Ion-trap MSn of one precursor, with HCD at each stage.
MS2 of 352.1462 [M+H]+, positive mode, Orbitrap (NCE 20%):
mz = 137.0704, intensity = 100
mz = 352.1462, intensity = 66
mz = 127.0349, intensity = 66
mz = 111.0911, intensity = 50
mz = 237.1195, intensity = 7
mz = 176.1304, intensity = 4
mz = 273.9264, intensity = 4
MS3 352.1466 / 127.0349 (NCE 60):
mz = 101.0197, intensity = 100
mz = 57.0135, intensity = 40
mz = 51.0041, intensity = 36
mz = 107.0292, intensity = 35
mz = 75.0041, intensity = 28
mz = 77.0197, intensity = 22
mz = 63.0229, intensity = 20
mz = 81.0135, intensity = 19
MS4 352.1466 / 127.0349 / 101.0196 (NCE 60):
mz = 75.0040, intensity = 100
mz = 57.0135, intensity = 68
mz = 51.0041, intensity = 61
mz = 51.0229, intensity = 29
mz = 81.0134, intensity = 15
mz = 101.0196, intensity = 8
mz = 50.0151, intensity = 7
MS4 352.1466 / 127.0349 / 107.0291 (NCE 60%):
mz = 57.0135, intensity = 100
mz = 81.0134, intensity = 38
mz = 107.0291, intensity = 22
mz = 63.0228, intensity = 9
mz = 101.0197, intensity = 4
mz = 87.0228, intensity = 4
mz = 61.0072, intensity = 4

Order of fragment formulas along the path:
C17H20F2N3O3+, minus C10H15N3O3 gives C7H5F2+, minus C2H2 gives C5H3F2+
C17H20F2N3O3+, minus C10H15N3O3 gives C7H5F2+, minus FH gives C7H4F+
Formula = C17H19F2N3O3
Smiles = Cc1nn(C)c(C)c1C(=O)N(CCC(=O)O)Cc1ccc(F)c(F)c1
